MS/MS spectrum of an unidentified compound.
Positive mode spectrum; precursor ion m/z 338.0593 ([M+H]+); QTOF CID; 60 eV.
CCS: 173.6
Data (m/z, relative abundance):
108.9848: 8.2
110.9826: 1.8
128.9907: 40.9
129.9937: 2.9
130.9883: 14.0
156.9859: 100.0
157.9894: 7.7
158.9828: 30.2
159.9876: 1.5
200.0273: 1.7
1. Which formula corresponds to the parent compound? C16H13ClFNO4
2. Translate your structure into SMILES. O=C(NCCOc1ccc2c(c1)OCO2)c1c(F)cccc1Cl
3. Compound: N-[2-(1,3-dioxaindan-5-yloxy)ethyl]-2-chloro-6-fluorobenzamide
